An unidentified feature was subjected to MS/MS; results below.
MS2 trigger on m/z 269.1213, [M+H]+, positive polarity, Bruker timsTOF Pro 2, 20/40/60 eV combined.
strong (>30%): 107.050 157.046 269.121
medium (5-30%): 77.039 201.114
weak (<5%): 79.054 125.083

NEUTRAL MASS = 268.1136
PRECURSOR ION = C12H15F2N4O+
FRAGMENTS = 201.114 C11H13N4+, 157.046 C8H7F2O+, 107.050 C7H7O+, 77.039 C6H5+
DIAGNOSTIC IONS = 107.050 = hydroxybenzyl; 77.039 = phenyl
FORMULA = C12H14F2N4O
SMILES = n1c(C)nn(C)c1NCc1ccc(OC(F)F)cc1
